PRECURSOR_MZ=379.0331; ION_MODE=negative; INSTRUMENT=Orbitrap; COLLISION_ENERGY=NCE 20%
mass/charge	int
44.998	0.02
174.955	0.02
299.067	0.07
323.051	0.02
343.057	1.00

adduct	[M+Cl]-
formula	C14H14F2N2O4S
precursor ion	C14H14ClF2N2O4S-
fragments	343.057 C14H13F2N2O4S-, 299.067 C13H13F2N2O2S-
neutral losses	ClH (hydrogen chloride) to 343.057
groups	carboxylic acid; amide; thiophene
smiles	O=C(NC1CCOCCC1(F)F)c1cc2sc(C(=O)O)cc2[nH]1
